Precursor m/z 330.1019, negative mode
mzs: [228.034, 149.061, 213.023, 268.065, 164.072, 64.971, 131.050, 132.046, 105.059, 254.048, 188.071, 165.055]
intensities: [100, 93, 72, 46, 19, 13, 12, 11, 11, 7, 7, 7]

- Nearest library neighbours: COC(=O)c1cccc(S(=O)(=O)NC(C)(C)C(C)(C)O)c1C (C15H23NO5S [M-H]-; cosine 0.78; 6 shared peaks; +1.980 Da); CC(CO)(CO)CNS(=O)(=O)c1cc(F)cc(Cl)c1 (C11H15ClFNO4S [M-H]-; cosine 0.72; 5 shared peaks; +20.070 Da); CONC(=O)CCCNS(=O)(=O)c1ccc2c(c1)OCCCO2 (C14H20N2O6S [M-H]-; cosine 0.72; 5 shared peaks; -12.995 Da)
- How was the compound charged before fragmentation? [M-H]-
- Neutral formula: C14H21NO6S
- Which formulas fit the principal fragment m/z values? 228.034 C9H10NO4S-; 213.023 C9H9O4S-; 149.061 C9H9O2-
- Fragment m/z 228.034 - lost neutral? C5H10O2
- Total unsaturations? 5
- What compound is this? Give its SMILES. COCC(CCO)NS(=O)(=O)c1cccc(C(=O)OC)c1C
- MS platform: Bruker timsTOF Pro 2
- Energy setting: 40 eV
- CCS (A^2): 174.6
